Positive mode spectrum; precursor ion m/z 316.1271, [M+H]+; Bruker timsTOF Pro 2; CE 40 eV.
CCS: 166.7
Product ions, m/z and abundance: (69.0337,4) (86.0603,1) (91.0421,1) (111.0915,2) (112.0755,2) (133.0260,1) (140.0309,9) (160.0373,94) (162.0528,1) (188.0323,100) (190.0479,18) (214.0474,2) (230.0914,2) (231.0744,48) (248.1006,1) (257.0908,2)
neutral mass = 315.1195
precursor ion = C14H17F3N3O2+
fragments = 231.0744 C10H10F3N2O+; 190.0479 C8H7F3NO+; 188.0323 C8H5F3NO+; 160.0373 C7H5F3N+; 140.0309 C7H4F2N+
formula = C14H16F3N3O2
rdbe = 7
groups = amide; lactam; pyridine; trifluoromethyl
smiles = FC(F)(F)c1cnc(C)c(C(=O)N2CCNC(=O)CC2C)c1
